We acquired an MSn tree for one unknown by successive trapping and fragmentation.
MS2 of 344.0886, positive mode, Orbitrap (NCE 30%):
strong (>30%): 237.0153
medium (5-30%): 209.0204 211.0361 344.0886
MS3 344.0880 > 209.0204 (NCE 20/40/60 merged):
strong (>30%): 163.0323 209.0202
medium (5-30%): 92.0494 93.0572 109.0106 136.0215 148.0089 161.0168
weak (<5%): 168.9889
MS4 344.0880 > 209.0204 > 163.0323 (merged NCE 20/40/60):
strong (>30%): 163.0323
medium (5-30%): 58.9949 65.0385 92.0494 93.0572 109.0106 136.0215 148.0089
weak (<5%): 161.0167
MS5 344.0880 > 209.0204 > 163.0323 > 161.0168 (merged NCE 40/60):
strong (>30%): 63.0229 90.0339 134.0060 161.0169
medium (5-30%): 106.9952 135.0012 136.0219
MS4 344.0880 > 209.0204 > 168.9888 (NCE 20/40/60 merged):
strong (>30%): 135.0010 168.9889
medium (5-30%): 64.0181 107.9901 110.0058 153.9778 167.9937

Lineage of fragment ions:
C17H18N3OS2+ -(C8H9NO)-> C9H9N2S2+ -(CH2S)-> C8H7N2S+ -(H2)-> C8H5N2S+
C17H18N3OS2+ -(C8H9NO)-> C9H9N2S2+ -(C3H4)-> C6H5N2S2+
Adduct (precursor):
[M+H]+
Which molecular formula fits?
C17H17N3OS2
Annotated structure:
Cc1ccccc1NC(=O)CSc1ncnc2sc(C)c(C)c12
